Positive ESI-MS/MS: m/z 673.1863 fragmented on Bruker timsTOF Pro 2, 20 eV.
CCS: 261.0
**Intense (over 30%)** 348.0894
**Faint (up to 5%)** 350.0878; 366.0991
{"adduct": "[2M+Na]+", "neutral_mass": "325.0984", "formula": "C15H19NO5S"}
